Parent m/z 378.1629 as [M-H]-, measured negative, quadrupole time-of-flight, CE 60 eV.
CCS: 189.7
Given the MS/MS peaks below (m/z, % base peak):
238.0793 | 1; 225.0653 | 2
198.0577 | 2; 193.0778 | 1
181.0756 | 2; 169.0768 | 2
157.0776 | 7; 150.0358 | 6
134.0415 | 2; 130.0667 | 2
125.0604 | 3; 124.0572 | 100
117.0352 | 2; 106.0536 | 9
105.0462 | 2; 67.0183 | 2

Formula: C22H22FN3O2
Smiles: c1ccccc1Cn1nccc1C1OCCC1C(=O)Nc1ccc(F)cc1C
